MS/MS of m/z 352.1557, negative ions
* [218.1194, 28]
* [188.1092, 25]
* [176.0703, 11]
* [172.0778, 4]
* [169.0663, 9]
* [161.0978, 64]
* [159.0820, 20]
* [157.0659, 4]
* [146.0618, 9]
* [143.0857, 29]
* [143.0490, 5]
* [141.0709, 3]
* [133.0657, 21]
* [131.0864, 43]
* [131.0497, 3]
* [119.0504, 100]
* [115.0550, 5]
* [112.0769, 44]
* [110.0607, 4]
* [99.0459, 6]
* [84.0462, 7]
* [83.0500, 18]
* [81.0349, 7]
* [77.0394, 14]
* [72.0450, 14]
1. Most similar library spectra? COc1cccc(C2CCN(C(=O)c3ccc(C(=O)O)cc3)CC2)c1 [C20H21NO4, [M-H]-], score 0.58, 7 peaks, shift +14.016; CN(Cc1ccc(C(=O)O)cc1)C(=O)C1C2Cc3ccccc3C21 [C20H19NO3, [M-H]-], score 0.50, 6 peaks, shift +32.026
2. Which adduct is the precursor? [M-H]-
3. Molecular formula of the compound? C21H23NO4
4. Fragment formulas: 161.0978 C11H13O-; 143.0857 C11H11-; 131.0864 C10H11-; 119.0504 C8H7O-; 112.0769 C6H10NO-
5. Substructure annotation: carboxylic acid, amide, benzene ring
6. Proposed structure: CN(Cc1ccc(C(=O)O)cc1)C(=O)C1CCCOC1c1ccccc1
7. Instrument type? Bruker timsTOF Pro 2
8. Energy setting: 60 eV
9. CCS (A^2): 194.7
